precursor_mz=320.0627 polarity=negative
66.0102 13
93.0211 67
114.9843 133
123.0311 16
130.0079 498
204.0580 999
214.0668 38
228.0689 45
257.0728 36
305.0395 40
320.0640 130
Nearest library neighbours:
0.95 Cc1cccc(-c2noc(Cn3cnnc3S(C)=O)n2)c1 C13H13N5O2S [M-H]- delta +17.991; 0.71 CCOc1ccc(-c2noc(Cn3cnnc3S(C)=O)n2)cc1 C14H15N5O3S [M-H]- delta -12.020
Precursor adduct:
[M-H]-
Best-fit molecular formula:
C13H12FN5O2S
Give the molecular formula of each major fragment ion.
305.0395 C12H8FN5O2S-; 257.0728 C12H8FN5O-; 228.0689 C11H7FN5-; 130.0079 C3H4N3OS-
What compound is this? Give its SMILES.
Cc1ccc(-c2noc(Cn3cnnc3S(C)=O)n2)cc1F
MS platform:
Bruker timsTOF Pro 2
Which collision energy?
20 eV
CCS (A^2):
176.6
